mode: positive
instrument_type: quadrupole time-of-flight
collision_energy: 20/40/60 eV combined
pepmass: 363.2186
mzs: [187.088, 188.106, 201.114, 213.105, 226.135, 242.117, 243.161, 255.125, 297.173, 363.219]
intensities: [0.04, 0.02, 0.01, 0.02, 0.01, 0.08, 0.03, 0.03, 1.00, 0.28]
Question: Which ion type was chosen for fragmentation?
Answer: [M+H]+
Question: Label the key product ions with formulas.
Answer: 297.173 C17H21N4O+, 242.117 C13H14N4O+
Question: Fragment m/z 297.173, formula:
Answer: C17H21N4O+
Question: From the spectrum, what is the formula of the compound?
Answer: C22H26N4O
Question: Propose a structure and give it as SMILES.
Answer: Cc1ccc(-c2nnc3n2CCCCC3)cc1NC(=O)C1CC2C=CC1C2
Question: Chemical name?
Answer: N-(2-methyl-5-{5H,6H,7H,8H,9H-[1,2,4]triazolo[4,3-a]azepin-3-yl}phenyl)bicyclo[2.2.1]hept-5-ene-2-carboxamide
